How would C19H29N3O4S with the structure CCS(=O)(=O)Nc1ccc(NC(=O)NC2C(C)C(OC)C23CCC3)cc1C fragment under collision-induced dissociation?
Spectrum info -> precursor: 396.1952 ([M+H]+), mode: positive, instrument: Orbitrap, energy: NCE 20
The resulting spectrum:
(124.1117, 1.000) / (107.0852, 0.364) / (156.1380, 0.352) / (396.1953, 0.289) / (121.0755, 0.171) / (139.1112, 0.137) / (79.0539, 0.110)
